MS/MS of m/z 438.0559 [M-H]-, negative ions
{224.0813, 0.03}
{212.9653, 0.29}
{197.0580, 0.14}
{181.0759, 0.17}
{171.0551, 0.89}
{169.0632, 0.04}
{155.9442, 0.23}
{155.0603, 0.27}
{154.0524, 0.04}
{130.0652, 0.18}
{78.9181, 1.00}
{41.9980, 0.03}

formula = C20H18BrN5O2
fragments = 197.0580 C11H7N3O-; 169.0632 C10H7N3-; 155.9442 C5H3BrN-; 130.0652 C9H8N-; 78.9181 Br-
rdbe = 14
smiles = Cc1ccc2[nH]c(-c3nc(CCN(C)C(=O)c4cncc(Br)c4)no3)cc2c1
name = 5-BROMO-N-METHYL-N-{2-[5-(5-METHYL-1H-INDOL-2-YL)-1,2,4-OXADIAZOL-3-YL]ETHYL}PYRIDINE-3-CARBOXAMIDE
instrument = Orbitrap ID-X
collision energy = 45% (normalized)
